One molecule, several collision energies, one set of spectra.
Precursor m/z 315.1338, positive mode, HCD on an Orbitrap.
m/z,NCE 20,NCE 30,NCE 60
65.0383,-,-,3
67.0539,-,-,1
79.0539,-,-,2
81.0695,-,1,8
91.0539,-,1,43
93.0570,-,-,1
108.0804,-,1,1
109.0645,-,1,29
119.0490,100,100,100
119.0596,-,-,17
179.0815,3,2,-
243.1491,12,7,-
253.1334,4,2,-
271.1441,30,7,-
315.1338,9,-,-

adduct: [M+H]+
fragments: 271.1441 C16H19N2O2+; 243.1491 C15H19N2O+; 119.0596 C7H7N2+; 119.0490 C8H7O+; 91.0539 C7H7+
formula: C17H18N2O4
smiles: Cc1ccc(C(=O)N2CCC(c3ocnc3C(=O)O)CC2)cc1
